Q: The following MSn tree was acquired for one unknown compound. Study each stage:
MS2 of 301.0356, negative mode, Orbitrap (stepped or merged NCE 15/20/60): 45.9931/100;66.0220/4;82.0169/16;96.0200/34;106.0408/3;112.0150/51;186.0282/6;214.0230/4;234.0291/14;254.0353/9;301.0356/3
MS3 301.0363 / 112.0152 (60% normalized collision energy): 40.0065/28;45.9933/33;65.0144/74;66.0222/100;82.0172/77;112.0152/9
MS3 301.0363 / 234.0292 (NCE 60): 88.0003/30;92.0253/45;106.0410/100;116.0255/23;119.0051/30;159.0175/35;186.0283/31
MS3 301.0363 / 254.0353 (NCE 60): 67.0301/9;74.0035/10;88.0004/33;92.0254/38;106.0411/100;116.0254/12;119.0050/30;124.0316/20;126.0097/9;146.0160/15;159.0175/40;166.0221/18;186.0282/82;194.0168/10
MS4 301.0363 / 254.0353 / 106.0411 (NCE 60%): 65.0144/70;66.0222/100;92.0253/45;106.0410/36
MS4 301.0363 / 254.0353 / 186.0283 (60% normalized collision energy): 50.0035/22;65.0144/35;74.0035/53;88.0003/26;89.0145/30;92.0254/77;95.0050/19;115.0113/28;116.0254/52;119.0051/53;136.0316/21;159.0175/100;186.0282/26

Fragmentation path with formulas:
C8H6F5N4O3-, minus C5H4F5NO gives C3H2N3O2-
C8H6F5N4O3-, minus FH2NO2 gives C8H4F4N3O-
C8H6F5N4O3-, minus HNO2 gives C8H5F5N3O-, minus C3HF5O gives C5H4N3-
adduct: [M-H]-
formula: C8H7F5N4O3
smiles: O=C(Cn1ccnc1[N+](=O)[O-])NCC(F)(F)C(F)(F)F
name: EF-5
